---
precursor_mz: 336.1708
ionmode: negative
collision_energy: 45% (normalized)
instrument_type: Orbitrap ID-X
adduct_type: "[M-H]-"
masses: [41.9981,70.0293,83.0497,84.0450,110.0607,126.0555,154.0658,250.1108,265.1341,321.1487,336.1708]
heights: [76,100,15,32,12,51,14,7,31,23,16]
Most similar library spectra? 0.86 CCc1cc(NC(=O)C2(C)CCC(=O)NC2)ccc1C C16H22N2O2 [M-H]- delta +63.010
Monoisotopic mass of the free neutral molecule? 337.1790
Which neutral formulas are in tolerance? C15H23F4N3O (+1.0 ppm), C20H23N3O2 (-2.8 ppm), C13H28FN5S2 (+3.1 ppm); 15 CHNOPSFCl formulas within 5 ppm
Best-fit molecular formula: C20H23N3O2
Fragment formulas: 321.1487 C19H19N3O2-, 265.1341 C17H17N2O-, 154.0658 C11H8N-, 126.0555 C6H8NO2-, 84.0450 C4H6NO-, 83.0497 C5H7O-, 70.0293 C3H4NO-, 41.9981 CNO-
Can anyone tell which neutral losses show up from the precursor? CH3 (a methyl radical) to 321.1487
Moieties: amide, lactam, benzene ring, pyridine
What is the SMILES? CC(NC(=O)C1(C)CCC(=O)NC1)c1ccc(-c2cccnc2)cc1
